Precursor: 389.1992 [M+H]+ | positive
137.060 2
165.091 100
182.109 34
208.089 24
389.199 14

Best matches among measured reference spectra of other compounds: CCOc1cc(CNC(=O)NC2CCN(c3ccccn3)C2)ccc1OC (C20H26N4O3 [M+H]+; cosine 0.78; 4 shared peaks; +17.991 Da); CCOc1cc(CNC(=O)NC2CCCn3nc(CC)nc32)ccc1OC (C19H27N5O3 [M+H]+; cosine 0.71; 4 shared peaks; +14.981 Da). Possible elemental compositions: C14H31Cl2FN6O (-0.3 ppm), C20H25FN4O3 (+2.2 ppm), C19H30ClFN2O3 (-2.5 ppm), C13H33N4O5PS (+2.6 ppm); 88 CHNOPSFCl formulas within 10 ppm. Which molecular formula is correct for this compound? C20H25FN4O3. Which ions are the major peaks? 208.089 C10H11FN3O+, 182.109 C9H13FN3+, 165.091 C10H13O2+. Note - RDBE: 10. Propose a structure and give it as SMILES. CCOc1cc(CNC(=O)NC2CCN(c3ncccc3F)C2)ccc1OC. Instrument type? Bruker timsTOF Pro 2. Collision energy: 20 eV. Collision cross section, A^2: 186.0.
